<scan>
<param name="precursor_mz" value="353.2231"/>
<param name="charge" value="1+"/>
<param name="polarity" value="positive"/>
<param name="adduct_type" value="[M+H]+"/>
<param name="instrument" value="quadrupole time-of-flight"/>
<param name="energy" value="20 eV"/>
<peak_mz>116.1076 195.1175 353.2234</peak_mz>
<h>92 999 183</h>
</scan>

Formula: C22H28N2O2
Groups: alcohol, urea, benzene ring, piperidine
Smiles: Cc1cccc(C(NC(=O)N2CCCC(CO)C2)c2cccc(C)c2)c1
